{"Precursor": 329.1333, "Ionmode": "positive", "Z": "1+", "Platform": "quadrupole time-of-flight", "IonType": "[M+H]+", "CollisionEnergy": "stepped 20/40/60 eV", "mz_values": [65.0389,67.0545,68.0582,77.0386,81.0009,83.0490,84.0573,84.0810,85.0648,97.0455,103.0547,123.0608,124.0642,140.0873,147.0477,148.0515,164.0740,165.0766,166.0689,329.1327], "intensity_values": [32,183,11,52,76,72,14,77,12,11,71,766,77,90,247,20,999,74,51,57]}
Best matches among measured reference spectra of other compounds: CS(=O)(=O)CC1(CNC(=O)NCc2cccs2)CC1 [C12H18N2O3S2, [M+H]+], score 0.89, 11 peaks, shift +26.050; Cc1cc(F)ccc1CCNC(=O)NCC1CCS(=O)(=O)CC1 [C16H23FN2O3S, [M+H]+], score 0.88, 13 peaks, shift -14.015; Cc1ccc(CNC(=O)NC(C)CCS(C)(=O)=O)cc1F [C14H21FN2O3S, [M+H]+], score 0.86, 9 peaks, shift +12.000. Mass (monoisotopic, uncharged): 328.1257. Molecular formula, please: C15H21FN2O3S. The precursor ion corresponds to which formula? C15H22FN2O3S+. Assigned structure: Fc1cc(CNC(=O)NCC2(CS(C)(=O)=O)CC2)ccc1C.
